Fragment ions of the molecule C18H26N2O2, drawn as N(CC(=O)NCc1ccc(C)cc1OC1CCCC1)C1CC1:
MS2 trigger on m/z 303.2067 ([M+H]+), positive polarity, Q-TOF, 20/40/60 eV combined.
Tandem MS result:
mz,intensity,formula
77.0388,17,C6H5+
91.0541,13,C7H7+
93.0698,7,C7H9+
115.0868,4,C5H11N2O+
121.0652,100,C8H9O+
189.1278,18,C13H17O+
